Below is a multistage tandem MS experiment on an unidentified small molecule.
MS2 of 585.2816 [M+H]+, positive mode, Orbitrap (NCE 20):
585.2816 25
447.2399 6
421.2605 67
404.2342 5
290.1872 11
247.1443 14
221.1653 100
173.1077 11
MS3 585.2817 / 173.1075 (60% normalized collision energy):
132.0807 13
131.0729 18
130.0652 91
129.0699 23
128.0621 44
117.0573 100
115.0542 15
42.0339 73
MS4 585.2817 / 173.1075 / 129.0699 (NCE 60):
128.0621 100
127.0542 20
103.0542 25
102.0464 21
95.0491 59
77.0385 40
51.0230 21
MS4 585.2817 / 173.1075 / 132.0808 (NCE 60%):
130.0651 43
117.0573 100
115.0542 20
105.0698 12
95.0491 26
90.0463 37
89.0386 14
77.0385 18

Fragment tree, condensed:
C32H37N6O5+, minus C21H24N4O5 gives C11H13N2+, minus CH4N2 gives C10H9+
C32H37N6O5+, minus C21H24N4O5 gives C11H13N2+, minus C2H3N gives C9H10N+
1. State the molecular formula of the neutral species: C32H36N6O5
2. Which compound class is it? Amino acids, peptides, and analogues
3. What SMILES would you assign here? COc1ccc(C2(CNC(=O)C(C)(Cc3c[nH]c4ccccc34)NC(=O)Nc3ccc([N+](=O)[O-])cc3)CCCCC2)nc1
